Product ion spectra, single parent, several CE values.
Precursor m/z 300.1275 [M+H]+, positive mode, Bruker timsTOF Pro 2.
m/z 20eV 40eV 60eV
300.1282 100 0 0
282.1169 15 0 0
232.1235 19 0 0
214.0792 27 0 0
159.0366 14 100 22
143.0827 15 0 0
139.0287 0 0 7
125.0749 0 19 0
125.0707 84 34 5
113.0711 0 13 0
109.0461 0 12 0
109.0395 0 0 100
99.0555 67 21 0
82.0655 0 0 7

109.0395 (C5H5N2O+) becomes the base peak at high energy, while 300.1282 (C12H16F2N5O2+) holds that role at low energy.
Q: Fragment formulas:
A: 282.1169 C12H14F2N5O+; 214.0792 C9H10F2N3O+; 159.0366 C6H5F2N2O+; 125.0707 C6H9N2O+; 113.0711 C5H9N2O+; 109.0395 C5H5N2O+; 99.0555 C4H7N2O+
Q: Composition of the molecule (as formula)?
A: C12H15F2N5O2
Q: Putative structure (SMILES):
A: Cc1cc(C(=O)N2CC(N3CCNC3=O)C2)nn1C(F)F
